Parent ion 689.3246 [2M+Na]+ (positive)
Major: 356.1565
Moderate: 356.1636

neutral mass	333.1689
formula	C17H23N3O4
instrument	Bruker timsTOF Pro 2
collision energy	stepped 20/40/60 eV
ccs	236.2
